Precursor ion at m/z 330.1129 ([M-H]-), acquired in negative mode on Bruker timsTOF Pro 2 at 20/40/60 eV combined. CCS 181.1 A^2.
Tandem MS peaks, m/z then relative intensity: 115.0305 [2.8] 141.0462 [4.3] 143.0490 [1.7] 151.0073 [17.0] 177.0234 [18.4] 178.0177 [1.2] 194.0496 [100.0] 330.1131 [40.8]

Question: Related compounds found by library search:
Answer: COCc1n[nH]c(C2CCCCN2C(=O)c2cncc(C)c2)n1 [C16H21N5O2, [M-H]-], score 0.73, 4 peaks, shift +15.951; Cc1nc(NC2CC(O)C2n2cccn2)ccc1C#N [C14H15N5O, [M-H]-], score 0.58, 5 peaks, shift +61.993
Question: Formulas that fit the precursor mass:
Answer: C16H18ClN5O (+0.6 ppm), C16H26ClNS2 (+2.0 ppm), C10H19F2N3O7 (+3.2 ppm), C16H20F3NOS (-4.8 ppm); 60 CHNOPSFCl formulas within 10 ppm
Question: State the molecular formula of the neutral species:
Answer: C16H18ClN5O
Question: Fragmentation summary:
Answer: 194.0496 C9H9ClN3-, 177.0234 C9H6ClN2-, 151.0073 C7H4ClN2-
Question: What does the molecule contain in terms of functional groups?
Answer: amide, benzene ring, imidazole, pyrazole, aryl chloride
Question: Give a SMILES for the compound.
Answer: Cc1n[nH]c(C)c1CC(=O)NC(C)c1nc2cc(Cl)ccc2[nH]1
Question: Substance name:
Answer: N-[1-(5-chloro-1H-1,3-benzodiazol-2-yl)ethyl]-2-(3,5-dimethyl-1H-pyrazol-4-yl)acetamide
